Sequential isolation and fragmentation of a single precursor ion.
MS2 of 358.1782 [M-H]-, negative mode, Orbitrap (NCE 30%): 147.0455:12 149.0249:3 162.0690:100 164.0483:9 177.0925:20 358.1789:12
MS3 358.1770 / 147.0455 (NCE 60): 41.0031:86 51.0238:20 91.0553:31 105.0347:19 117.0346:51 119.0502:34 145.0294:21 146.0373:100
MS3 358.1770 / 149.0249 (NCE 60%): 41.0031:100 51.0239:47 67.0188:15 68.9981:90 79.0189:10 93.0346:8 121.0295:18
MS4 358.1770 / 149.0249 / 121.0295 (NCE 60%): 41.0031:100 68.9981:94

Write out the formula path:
C19H24N3O4-, minus C10H17N3O2 gives C9H7O2-
Formula: C19H25N3O4
Smiles: COc1cc2c(cc1OC)C(CC(=O)O)N(Cc1cn(C)nc1C)CC2
